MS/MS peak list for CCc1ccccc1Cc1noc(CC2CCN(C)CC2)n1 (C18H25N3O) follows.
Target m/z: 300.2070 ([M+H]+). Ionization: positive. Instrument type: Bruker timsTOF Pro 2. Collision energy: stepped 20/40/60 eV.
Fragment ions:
s (> 30 %)	96.0811	119.0859	300.2079
m (5–30 %)	77.0390	91.0545	103.0547	104.0619	117.0703	140.1074
w (≤ 5 %)	115.0546
Ion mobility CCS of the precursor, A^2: 167.0
